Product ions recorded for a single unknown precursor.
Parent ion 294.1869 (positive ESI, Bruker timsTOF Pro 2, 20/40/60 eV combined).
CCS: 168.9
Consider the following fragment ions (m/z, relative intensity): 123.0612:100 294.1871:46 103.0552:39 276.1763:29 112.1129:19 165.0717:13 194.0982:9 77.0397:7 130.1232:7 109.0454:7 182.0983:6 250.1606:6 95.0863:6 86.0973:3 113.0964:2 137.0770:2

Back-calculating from [M+H]+, 294.1869 - 1.0073 yields a neutral mass of 293.1796 Da.
Entry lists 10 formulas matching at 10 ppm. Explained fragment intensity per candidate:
C17H24FNO2 +1.8 ppm, 100%
C20H23NO +5.7 ppm, 58%
C10H21F2N7O +7.0 ppm, 35%
C12H27N3O3S +7.9 ppm, 34%
m/z 123.0612 fits C8H8F+ from C17H24FNO2 but has no sub-formula in C20H23NO.
Given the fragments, C17H24FNO2 is the most plausible formula (+1.8 ppm; RDBE 6).
Given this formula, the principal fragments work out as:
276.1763 C17H23FNO+, loss of water (H2O)
194.0982 C11H13FNO+, loss of C6H12O
165.0717 C10H10FO+, loss of C7H15NO
123.0612 C8H8F+, loss of C9H17NO2
112.1129 C7H14N+, loss of C10H11FO2
Portions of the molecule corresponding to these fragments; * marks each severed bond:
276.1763 *C(C)CC(CNC(=O)CC(C)c1ccc(F)cc1)C(*)C
194.0982 *CNC(=O)CC(C)c1ccc(F)cc1
165.0717 *C(=O)CC(C)c1ccc(F)cc1
123.0612 *C(C)c1ccc(F)cc1
The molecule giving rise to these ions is CC1CC(CNC(=O)CC(C)c2ccc(F)cc2)C(C)O1 (C17H24FNO2).
